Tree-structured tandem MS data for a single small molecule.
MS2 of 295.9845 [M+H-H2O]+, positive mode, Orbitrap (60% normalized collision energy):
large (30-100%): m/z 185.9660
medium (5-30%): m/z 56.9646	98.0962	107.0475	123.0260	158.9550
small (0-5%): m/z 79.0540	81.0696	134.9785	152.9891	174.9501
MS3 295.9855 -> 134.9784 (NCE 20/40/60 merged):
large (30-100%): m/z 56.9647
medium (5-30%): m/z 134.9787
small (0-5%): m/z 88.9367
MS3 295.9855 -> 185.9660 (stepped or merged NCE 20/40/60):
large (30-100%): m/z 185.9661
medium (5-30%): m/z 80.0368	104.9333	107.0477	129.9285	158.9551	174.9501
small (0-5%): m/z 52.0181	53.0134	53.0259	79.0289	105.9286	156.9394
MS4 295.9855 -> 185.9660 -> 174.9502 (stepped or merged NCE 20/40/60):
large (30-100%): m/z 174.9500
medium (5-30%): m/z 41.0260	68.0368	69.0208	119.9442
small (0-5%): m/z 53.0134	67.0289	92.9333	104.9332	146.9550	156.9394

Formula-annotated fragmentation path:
C11H11BrN3S+ -(C6H6S)-> C5H5BrN3+
FORMULA	C11H12BrN3OS
SMILES	OC(CCNc1ncc(Br)cn1)c1ccsc1
